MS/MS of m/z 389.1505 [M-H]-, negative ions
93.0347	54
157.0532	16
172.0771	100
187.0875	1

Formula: C23H22N2O4
Smiles: CC(NC(=O)c1occc1COc1ccccc1)c1ccc2c(c1)CC(=O)N2C
Instrument: Bruker timsTOF Pro 2
Collision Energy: 40 eV
Ccs: 204.3
